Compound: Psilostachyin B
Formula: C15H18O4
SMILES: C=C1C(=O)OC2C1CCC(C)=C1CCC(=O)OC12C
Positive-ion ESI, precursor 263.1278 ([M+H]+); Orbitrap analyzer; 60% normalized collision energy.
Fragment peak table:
142.078   1000 C11H10+
141.070   424 C11H9+
129.070   512 C10H9+
128.062   513 C10H8+
119.085   538 C9H11+
117.070   327 C9H9+
105.070   812 C8H9+
91.054   812 C7H7+
